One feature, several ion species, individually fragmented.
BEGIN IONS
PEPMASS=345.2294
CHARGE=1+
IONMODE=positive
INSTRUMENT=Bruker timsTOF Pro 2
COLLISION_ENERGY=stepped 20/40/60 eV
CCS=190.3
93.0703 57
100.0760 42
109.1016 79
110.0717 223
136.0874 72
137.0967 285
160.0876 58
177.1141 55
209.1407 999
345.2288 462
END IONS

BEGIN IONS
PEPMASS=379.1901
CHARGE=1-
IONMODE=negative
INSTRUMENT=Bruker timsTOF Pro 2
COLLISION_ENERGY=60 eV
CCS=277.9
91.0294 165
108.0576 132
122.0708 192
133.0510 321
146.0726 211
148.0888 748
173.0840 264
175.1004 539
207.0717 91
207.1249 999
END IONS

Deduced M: 344.2221 from 345.2294 as [M+H]+; 344.2207 from 379.1901 as [M+Cl]-.
What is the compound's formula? C19H28N4O2. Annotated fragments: from the [M+Cl]- precursor, 207.1249 C10H15N4O-, 173.0840 C9H9N4-, 148.0888 C8H10N3-, 146.0726 C8H8N3-, 133.0510 C6H5N4-. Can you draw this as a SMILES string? COC1CC(c2nc(C3CC3)n[nH]2)N(C(=O)C=C2CCC(C)CC2)C1.
